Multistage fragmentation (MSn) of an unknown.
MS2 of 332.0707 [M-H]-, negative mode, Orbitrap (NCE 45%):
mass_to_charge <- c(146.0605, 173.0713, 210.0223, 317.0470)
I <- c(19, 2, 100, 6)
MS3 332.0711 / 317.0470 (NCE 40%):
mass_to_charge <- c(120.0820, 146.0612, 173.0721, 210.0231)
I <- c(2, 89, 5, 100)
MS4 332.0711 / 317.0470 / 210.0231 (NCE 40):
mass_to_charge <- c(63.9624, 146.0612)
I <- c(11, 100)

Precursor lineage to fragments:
C15H14N3O4S-, minus CH3 gives C14H11N3O4S-, minus C5H3N2O gives C9H8NO3S-
Best-fit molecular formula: C15H15N3O4S. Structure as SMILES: C1C(=O)N(C)c2ccc(S(=O)(=O)Nc3ccc(OC)nc3)cc21.
